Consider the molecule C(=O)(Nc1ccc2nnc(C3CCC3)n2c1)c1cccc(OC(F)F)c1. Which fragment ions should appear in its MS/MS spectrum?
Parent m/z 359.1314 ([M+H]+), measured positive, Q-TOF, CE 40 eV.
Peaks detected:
big peaks, >30%	171.0259	331.1007
mid-size peaks, 5-30%	143.0312	263.0930	264.0993	359.1320
small peaks, <5%	95.0299	134.0720	151.0200	162.0669	311.0937
CCS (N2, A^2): 189.0
